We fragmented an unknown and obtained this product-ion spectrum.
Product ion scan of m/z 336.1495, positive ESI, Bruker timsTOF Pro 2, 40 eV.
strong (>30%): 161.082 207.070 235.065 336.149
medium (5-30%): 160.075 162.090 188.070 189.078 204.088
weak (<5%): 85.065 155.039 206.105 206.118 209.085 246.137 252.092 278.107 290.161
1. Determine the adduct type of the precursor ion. [M+H]+
2. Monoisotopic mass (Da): 335.1416
3. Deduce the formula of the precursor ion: C15H22N5O2S+
4. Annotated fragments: 290.161 C14H20N5O2+; 252.092 C10H14N5OS+; 246.137 C12H16N5O+; 235.065 C10H11N4OS+; 207.070 C9H11N4S+; 204.088 C9H10N5O+; 189.078 C9H9N4O+; 161.082 C8H9N4+
5. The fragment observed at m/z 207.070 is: C9H11N4S+
6. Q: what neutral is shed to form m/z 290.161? CH2S
7. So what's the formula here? C15H21N5O2S
8. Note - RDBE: 8
9. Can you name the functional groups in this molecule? amide; thioether; pyrimidine
10. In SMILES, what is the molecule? CSc1nc2nc(C)c(CC(=O)NCC3CCCO3)c(C)n2n1
